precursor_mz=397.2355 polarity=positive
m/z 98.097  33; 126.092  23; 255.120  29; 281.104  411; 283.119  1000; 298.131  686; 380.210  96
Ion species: [M+H]+. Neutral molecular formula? C21H28N6O2. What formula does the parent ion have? C21H29N6O2+. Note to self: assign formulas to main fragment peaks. 380.210 C21H26N5O2+; 298.131 C15H16N5O2+; 283.119 C15H15N4O2+; 281.104 C15H13N4O2+; 98.097 C6H12N+. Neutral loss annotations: H3N (ammonia) to 380.210. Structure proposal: CC1CCN(C(=O)c2ccc(N3CCCC(c4cc(C(N)=O)[nH]n4)C3)nc2)CC1. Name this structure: 3-{1-[5-(4-methylpiperidine-1-carbonyl)pyridin-2-yl]piperidin-3-yl}-1H-pyrazole-5-carboxamide. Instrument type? Bruker timsTOF Pro 2. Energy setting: 40 eV. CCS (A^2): 200.6.
